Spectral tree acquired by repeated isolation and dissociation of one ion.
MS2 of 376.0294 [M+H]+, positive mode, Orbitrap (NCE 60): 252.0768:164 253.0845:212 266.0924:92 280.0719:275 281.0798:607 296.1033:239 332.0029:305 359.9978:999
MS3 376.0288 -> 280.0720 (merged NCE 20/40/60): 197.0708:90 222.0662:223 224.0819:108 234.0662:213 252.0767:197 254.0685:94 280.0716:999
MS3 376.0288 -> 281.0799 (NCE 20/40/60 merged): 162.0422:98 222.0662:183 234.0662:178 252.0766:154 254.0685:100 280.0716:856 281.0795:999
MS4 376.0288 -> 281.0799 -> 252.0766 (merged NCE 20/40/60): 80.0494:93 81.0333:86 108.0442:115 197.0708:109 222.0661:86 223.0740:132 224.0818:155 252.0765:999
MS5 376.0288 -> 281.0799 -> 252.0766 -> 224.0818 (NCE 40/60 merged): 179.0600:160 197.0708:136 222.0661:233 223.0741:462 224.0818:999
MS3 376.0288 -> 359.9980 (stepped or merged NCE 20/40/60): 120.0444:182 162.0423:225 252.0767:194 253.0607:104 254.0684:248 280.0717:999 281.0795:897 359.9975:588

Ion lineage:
C16H15BrN3O3+ -(CH5Br)-> C15H10N3O3+
C16H15BrN3O3+ -(CH4Br)-> C15H11N3O3+ -(CHO)-> C14H10N3O2+ -(CO)-> C13H10N3O+
C16H15BrN3O3+ -(CH4)-> C15H11BrN3O3+
1. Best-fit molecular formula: C16H14BrN3O3
2. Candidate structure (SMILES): COc1cc2ncnc(Nc3ccc(O)c(Br)c3)c2cc1OC
3. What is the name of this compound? WHI-P154
